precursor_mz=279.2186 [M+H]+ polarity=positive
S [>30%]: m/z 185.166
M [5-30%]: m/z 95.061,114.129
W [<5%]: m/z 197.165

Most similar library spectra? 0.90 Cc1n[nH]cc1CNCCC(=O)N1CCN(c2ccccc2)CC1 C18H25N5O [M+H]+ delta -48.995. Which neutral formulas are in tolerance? C12H27FN4O2 (-1.7 ppm), C15H26N4O (+2.4 ppm), C13H31N2O2P (-3.6 ppm), C14H30O5 (+7.2 ppm), C8H23FN10 (+7.9 ppm); 7 CHNOPSFCl formulas within 10 ppm. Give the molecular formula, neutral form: C15H26N4O. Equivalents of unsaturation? 5. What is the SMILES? Cc1n[nH]cc1CN(C)CC(=O)NCC1CCCCC1. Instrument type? Bruker timsTOF Pro 2. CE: 20 eV. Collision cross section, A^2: 174.2.
